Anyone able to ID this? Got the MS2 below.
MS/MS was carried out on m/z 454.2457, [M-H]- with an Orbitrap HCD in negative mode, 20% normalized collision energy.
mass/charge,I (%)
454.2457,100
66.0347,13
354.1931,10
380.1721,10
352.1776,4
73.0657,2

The [M-H]- assignment implies a neutral mass of 454.2457 + 1.0073 = 455.2530 Da.
Got 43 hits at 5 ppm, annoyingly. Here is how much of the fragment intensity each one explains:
C20H38FNO9 -0.2 ppm, 100%
C24H41NO3S2 +0.4 ppm, 100%
C24H33N5O4 -0.6 ppm, 100%
C23H37NO8 +2.3 ppm, 100%
Fragments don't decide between C24H33N5O4 and C23H37NO8 here. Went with C24H33N5O4 (-0.6 ppm, RDBE 11).
Explained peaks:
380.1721 C20H22N5O3-, loss of C4H10O
354.1931 C19H24N5O2-, loss of a Boc group, as isobutene + CO2 (C5H8O2)
352.1776 C19H22N5O2-, loss of C5H10O2
66.0347 C4H4N-, loss of C20H28N4O4
Fragment-to-structure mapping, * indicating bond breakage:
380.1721 *C(=O)N1CC(N2CCN(c3cc(C)nn3-c3ccccc3)CC2)CC1C(=O)O
354.1931 *N1CC(N2CCN(c3cc(C)nn3-c3ccccc3)CC2)CC1C(=O)O
352.1776 *N1CC(N2CCN(c3cc(C)nn3-c3ccccc3)CC2)CC1C(=O)O
ID: Cc1cc(N2CCN(C3CC(C(=O)O)N(C(=O)OC(C)(C)C)C3)CC2)n(-c2ccccc2)n1  FORMULA: C24H33N5O4
